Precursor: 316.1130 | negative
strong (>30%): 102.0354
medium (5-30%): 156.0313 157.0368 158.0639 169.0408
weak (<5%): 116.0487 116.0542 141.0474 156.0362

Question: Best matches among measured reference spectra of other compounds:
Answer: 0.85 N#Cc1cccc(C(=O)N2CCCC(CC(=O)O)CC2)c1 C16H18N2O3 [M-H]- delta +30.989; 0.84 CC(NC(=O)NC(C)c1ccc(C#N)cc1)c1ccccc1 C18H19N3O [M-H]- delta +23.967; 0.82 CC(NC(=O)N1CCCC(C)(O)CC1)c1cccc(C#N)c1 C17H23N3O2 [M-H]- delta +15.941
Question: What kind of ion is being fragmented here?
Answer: [M-H]-
Question: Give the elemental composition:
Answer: C16H19N3O2S
Question: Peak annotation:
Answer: 169.0408 C10H5N2O-, 158.0639 C7H12NOS-, 156.0313 C9H4N2O-, 116.0487 C8H6N-, 102.0354 C7H4N-
Question: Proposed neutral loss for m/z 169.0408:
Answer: C6H13NOS
Question: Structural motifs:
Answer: amide, nitrile, thioether, benzene ring
Question: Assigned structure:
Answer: CC(C)CNC(=O)C1CSCN1C(=O)c1cccc(C#N)c1
Question: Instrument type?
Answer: Bruker timsTOF Pro 2
Question: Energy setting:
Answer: 60 eV
Question: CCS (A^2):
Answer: 175.3
